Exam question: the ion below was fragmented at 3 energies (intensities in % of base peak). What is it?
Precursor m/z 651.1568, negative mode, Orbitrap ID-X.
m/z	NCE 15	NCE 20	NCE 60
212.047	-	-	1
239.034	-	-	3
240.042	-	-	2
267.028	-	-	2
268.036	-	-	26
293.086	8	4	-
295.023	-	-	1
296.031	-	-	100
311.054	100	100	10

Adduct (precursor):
[M+HCOO]-
Top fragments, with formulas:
296.031 C16H8O6-; 268.036 C15H8O5-
Write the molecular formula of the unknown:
C28H30O15
Proposed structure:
COc1cc2c(=O)c(-c3ccc4c(c3)OCO4)coc2cc1OC1OC(COC2OCC(O)(CO)C2O)C(O)C(O)C1O
